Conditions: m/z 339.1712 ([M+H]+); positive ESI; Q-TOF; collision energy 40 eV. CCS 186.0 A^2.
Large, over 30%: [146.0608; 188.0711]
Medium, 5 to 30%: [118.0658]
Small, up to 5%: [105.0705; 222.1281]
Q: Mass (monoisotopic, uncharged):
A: 338.1630
Q: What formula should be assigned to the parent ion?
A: C20H23N2O3+
Q: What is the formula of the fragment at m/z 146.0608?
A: C9H8NO+
Q: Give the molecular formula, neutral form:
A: C20H22N2O3
Q: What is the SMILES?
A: COCc1ccccc1CNC(=O)c1ccc2c(c1)CCN2C(C)=O
